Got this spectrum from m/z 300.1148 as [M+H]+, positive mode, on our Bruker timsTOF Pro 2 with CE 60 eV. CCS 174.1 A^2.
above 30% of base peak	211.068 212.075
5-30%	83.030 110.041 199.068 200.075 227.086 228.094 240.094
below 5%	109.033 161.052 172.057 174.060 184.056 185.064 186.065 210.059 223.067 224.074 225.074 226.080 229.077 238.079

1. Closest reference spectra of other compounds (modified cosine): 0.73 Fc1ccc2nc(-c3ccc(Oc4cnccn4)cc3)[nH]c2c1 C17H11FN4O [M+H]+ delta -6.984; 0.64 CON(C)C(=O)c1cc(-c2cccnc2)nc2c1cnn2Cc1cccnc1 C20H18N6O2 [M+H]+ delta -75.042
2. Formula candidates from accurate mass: C16H14FN3O2 (+1.7 ppm), C8H21N5O3S2 (-3.5 ppm), C10H16F3N3O4 (-5.9 ppm), C9H19F2N5S2 (+8.5 ppm); 33 CHNOPSFCl formulas within 10 ppm
3. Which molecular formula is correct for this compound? C16H14FN3O2
4. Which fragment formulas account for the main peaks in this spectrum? 240.094 C14H11FN3+; 212.075 C13H9FN2+; 211.068 C13H8FN2+
5. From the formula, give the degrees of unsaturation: 11
6. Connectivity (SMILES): N(C(=O)COC)c1ccc(-c2nc3cc(F)ccc3[nH]2)cc1
